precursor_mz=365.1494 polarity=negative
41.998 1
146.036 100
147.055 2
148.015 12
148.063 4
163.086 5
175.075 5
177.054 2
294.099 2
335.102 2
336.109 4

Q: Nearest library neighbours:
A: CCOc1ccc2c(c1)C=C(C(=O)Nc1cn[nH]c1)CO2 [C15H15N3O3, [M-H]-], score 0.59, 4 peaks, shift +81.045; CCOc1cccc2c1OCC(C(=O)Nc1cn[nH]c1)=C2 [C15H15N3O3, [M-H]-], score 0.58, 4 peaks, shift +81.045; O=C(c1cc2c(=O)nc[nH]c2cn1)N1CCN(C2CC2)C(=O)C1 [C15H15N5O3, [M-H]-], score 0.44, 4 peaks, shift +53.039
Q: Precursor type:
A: [M-H]-
Q: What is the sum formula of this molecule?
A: C21H22N2O4
Q: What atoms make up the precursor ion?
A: C21H21N2O4-
Q: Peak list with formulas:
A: 336.109 C19H16N2O4-; 175.075 C11H11O2-; 163.086 C9H11N2O-; 146.036 C9H6O2-
Q: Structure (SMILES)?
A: CCOc1ccc2oc(C)c(C(=O)Nc3ccc(N(C)C(C)=O)cc3)c2c1
Q: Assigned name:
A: 5-ETHOXY-2-METHYL-N-[4-(N-METHYLACETAMIDO)PHENYL]-1-BENZOFURAN-3-CARBOXAMIDE
Q: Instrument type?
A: Orbitrap ID-X
Q: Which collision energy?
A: NCE 45%
